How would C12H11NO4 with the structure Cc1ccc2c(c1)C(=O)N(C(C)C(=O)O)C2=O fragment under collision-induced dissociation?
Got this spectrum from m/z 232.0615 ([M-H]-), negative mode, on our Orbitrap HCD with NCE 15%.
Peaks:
strong (>30%): 188.071 [C11H10NO2-] 173.047 [C10H7NO2-]
medium (5-30%): 232.061 [C12H10NO4-] 160.076 [C10H10NO-] 160.040 [C9H6NO2-] 158.060 [C10H8NO-]
weak (<5%): 192.066 [C10H10NO3-] 146.061 [C9H8NO-]
